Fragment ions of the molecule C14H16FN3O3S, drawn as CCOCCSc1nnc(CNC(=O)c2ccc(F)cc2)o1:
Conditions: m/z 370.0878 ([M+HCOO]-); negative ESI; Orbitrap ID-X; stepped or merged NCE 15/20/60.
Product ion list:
41.9979 <100> / 44.9975 <21> / 105.0370 <13> / 173.0375 <55> / 324.0797 <63>
